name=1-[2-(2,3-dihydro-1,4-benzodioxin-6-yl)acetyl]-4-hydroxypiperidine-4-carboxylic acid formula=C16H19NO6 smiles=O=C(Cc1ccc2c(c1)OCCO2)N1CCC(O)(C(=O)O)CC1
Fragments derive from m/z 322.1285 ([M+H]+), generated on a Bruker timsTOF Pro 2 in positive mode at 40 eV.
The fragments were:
149.060[100%][C9H9O2+] 146.082[25%][C6H12NO3+] 128.072[5%][C6H10NO2+] 121.066[3%][C8H9O+] 110.061[11%][C6H8NO+] 100.076[2%][C5H10NO+] 82.066[5%][C5H8N+] 77.038[3%][C6H5+]
Collision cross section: 247.1
